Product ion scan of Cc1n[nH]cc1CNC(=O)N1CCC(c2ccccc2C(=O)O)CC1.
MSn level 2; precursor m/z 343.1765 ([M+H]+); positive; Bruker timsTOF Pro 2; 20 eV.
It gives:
STRONG, above 30% of base peak: m/z 83.0612 [C4H7N2+], 232.0976 [C13H14NO3+]
MEDIUM, 5-30%: m/z 171.0814 [C12H11O+], 188.1074 [C12H14NO+], 206.1176 [C12H16NO2+], 261.1242 [C14H17N2O3+]
WEAK, below 5%: m/z 95.0612 [C5H7N2+], 159.0810 [C11H11O+], 189.0977, 214.0869 [C13H12NO2+], 249.1238 [C13H17N2O3+]
Ion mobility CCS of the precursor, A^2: 183.3
